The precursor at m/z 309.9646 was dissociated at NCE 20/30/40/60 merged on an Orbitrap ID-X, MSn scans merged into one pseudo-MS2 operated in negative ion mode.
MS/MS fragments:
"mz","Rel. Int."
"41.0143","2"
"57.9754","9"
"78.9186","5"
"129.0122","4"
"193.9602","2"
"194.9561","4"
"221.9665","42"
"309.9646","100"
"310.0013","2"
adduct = [M-H]-
formula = C11H10BrN3OS
groups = thioether; benzene ring; aryl bromide
smiles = CC1SC(NN=Cc2cccc(Br)c2)=NC1=O
